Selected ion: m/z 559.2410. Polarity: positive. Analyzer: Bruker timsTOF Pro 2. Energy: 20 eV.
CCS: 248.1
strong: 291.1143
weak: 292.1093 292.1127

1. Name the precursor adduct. [2M+Na]+
2. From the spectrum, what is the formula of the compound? C13H20N2O2S
3. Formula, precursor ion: C26H40N4NaO4S2+
